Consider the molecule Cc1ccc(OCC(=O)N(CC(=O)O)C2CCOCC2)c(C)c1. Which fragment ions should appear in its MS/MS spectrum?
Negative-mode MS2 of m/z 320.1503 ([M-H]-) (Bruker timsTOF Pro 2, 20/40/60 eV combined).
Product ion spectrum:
mz,intensity,formula
121.066,100,C8H9O-
147.081,3,C10H11O-
158.082,8,C7H12NO3-
161.061,4,C10H9O2-
163.076,2,C10H11O2-
175.076,4,C11H11O2-
198.077,10,C9H12NO4-
276.160,4,C16H22NO3-
320.149,12,C17H22NO5-
